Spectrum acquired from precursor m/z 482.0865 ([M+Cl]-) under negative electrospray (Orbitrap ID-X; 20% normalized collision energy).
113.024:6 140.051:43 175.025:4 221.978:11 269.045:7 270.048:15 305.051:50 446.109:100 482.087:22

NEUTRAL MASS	447.1184
FORMULA	C22H23ClFN3O2S
NEUTRAL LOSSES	ClH (hydrogen chloride) to 446.109
SMILES	CC(C)(C)c1nc(-c2cccc(Cl)c2)c(CNC(=O)Nc2ccc(CO)c(F)c2)s1
